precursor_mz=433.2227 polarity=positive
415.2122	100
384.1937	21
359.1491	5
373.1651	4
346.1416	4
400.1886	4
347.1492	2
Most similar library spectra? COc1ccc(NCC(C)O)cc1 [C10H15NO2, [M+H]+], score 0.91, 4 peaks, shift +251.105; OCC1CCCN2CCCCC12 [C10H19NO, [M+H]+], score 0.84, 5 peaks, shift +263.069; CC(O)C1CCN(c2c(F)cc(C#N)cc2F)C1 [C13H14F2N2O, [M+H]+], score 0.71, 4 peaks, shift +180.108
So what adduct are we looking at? [M+H]+
Enter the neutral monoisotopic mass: 432.2148
Candidate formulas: C20H37ClN4S2 (+1.4 ppm), C24H32O7 (+1.4 ppm), C21H37Cl2F3O (-4.5 ppm), C14H31ClF2N8O3 (-5.0 ppm); 65 CHNOPSFCl formulas within 5 ppm
Chemical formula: C24H32O7
Exercise: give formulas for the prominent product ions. 415.2122 C24H31O6+, 384.1937 C23H28O5+, 359.1491 C20H23O6+
SMILES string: COc1cc2c(c(OC)c1OC)-c1c(cc(OC)c(OC)c1OC)CC(C)(O)C(C)C2
What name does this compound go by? Schisandrin
Which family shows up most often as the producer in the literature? Schisandraceae
Instrument: Orbitrap ID-X
CE: NCE 15%
